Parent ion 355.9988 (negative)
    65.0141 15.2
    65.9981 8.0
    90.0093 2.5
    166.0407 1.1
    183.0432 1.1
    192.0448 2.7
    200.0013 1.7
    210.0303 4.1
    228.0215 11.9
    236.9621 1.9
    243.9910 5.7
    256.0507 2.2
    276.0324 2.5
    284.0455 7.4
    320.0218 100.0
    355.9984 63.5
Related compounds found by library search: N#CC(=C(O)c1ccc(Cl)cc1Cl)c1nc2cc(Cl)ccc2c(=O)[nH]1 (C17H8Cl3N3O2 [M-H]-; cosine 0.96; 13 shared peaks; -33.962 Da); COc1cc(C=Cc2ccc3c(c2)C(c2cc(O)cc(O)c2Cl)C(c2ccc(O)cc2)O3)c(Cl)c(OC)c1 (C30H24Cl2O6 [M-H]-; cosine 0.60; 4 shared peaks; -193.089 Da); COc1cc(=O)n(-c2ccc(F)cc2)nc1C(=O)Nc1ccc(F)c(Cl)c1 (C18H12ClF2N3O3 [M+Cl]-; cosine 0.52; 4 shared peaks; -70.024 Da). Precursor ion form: [M-H]-. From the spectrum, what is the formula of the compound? C17H9Cl2N3O2. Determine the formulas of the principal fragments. 320.0218 C17H7ClN3O2-; 284.0455 C17H6N3O2-; 65.9981 C3NO-. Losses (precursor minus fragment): ClH (hydrogen chloride) to 320.0218. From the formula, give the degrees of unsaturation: 14. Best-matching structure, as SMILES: N#CC(=C(O)c1ccc(Cl)cc1Cl)c1nc2ccccc2c(=O)[nH]1. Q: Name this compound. Ciliobrevin A. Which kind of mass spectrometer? Orbitrap ID-X. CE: NCE 20/30/60 merged.
